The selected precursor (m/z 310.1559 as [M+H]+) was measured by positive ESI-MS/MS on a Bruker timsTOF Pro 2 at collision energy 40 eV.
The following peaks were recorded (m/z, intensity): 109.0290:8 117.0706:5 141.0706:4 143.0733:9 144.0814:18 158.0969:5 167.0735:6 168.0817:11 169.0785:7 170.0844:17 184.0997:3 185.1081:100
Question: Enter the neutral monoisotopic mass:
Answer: 309.1477
Question: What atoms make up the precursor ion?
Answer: C18H20N3O2+
Question: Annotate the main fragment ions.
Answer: 185.1081 C12H13N2+; 170.0844 C11H10N2+; 169.0785 C11H9N2+; 168.0817 C12H10N+; 109.0290 C6H5O2+
Question: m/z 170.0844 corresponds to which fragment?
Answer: C11H10N2+
Question: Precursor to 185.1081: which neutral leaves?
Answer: C6H7NO2
Question: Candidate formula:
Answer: C18H19N3O2
Question: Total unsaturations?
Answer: 11
Question: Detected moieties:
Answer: amide, benzene ring, furan, pyrazole
Question: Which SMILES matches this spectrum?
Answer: Cc1cc(C)n(-c2ccccc2CNC(=O)c2occc2C)n1
